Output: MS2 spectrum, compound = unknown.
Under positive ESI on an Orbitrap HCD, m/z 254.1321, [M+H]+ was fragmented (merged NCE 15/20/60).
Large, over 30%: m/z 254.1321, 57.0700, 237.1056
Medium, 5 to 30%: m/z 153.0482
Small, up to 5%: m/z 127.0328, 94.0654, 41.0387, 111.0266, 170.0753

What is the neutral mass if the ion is [M+H]+? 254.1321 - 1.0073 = 253.1248 Da.
Exam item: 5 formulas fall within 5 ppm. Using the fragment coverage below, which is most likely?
C12H19N3OS -0.2 ppm, 100%
C11H21ClFNO2 +1.3 ppm, 89%
C10H21FNO3P +2.0 ppm, 89%
C9H17F2N3O3 +4.1 ppm, 83%
In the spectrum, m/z 170.0753 is attributed to C7H12N3S+ from C12H19N3OS, which C11H21ClFNO2 cannot reproduce.
Taking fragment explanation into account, C12H19N3OS ranks highest (-0.2 ppm; RDBE 5).
Fragment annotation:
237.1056 C12H17N2OS+, loss of ammonia (H3N)
153.0482 C7H9N2S+, loss of C5H11NO
127.0328 C5H7N2S+, loss of C7H13NO
57.0700 C4H9+, loss of C8H11N3OS; butyl cation
41.0387 C3H5+, loss of C9H15N3OS
Bond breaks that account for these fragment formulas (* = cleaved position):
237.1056 *C1CCc2nc(NC(=O)C(C)(C)C)sc2C1
153.0482 *c1nc2c(s1)CC(N)CC2
57.0700 *C(C)(C)C
Final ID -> c12nc(NC(=O)C(C)(C)C)sc1CC(N)CC2 | C12H19N3OS
